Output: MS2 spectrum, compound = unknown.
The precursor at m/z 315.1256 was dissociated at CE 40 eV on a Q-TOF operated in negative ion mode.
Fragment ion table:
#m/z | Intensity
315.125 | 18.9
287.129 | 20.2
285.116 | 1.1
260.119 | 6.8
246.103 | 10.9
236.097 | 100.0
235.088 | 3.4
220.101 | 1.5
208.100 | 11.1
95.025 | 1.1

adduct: [M-H]-
neutral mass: 316.1324
fragments: 287.129 C18H15N4-, 236.097 C15H12N2O-, 208.100 C14H12N2-
neutral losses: CO (carbon monoxide) to 287.129
formula: C19H16N4O
smiles: Cc1ccc(C)c2[nH]c(-c3ccc(Oc4cnccn4)cc3)nc12
